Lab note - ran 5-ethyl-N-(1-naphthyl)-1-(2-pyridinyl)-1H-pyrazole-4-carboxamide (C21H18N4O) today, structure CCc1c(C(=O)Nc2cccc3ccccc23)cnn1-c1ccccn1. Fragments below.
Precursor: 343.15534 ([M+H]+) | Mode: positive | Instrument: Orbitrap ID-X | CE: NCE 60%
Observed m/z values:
200.08211 100 C11H10N3O+
173.07117 7
172.08702 38 C10H10N3+
157.06340 8 C9H7N3+
155.06028 25 C10H7N2+
145.07591 48
144.08061 6 C10H10N+
143.07285 4 C10H9N+
133.07583 5
131.06021 10
96.04413 24
68.04929 5
